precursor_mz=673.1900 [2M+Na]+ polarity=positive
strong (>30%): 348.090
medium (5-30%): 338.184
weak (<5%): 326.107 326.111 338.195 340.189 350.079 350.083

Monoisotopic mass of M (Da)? 325.0997
What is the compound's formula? C16H15N5OS
Which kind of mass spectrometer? Bruker timsTOF Pro 2
Energy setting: 20 eV
CCS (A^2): 255.5
